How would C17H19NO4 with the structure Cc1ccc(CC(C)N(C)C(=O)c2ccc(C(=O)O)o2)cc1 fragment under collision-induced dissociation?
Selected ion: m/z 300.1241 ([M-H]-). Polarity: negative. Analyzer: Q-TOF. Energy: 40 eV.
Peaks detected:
mzs: [81.021,97.029,109.017,124.040]
intensities: [4.1,29.9,24.3,100.0]
ann: [null,"C5H5O2-","C5H3NO2-","C6H6NO2-"]
